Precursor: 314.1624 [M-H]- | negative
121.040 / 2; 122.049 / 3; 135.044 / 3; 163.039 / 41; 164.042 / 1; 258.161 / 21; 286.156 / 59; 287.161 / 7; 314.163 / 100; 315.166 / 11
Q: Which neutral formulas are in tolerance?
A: C16H21N5O2 (+0.5 ppm), C13H22FN5O3 (-3.1 ppm), C9H26N5O5P (+8.0 ppm); 23 CHNOPSFCl formulas within 10 ppm
Q: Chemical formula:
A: C16H21N5O2
Q: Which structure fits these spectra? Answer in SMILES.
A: C1C2CCC(C2)C1C(C)NC(=O)c1nnn2cc(C)[nH]c(=O)c12
Q: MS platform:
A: Bruker timsTOF Pro 2
Q: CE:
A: 20 eV
Q: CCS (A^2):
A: 179.7
